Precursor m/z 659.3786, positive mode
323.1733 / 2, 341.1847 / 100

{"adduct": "[2M+Na]+", "neutral_mass": "318.1943", "formula": "C18H26N2O3", "fragments": "341.1847 C18H26N2NaO3+", "instrument": "Bruker timsTOF Pro 2", "collision_energy": "stepped 20/40/60 eV", "ccs": "255.6"}
